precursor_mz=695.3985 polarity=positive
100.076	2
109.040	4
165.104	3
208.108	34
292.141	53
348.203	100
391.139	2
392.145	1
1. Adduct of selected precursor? [2M+H]+
2. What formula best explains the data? C17H25N5O3
3. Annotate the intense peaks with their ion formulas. 348.203 C17H26N5O3+, 292.141 C13H18N5O3+, 208.108 C10H14N3O2+
4. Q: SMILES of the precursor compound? CC(C)(C)n1nc(C(=O)N2CC(OC)CC2c2nc(C)no2)cc1C
5. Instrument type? Bruker timsTOF Pro 2
6. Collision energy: 20/40/60 eV combined
7. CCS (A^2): 256.3
